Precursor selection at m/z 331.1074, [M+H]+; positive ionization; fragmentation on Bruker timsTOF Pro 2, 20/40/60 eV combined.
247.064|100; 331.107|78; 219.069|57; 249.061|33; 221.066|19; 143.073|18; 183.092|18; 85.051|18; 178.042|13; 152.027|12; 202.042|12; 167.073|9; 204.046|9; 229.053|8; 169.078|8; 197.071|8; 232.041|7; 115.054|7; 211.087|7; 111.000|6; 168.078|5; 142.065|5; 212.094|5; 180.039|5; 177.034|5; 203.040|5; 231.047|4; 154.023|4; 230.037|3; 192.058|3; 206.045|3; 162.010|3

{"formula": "C15H15ClN6O", "fragments": "247.064 C13H12ClN2O+; 219.069 C12H12ClN2+; 202.042 C12H9ClN+; 183.092 C12H11N2+; 85.051 C2H5N4+", "smiles": "Cc1nn(-c2ccc(Cl)cc2)c(C)c1CC(=O)Nc1nnc[nH]1"}
